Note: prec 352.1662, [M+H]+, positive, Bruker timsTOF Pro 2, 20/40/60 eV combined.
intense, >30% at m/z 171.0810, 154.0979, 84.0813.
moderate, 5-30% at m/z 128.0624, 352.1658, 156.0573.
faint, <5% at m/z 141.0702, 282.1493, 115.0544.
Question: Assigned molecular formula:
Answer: C20H21N3O3
Question: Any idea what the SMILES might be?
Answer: COc1ccc2cccc(CC(=O)N3CCCCC3c3ncon3)c2c1
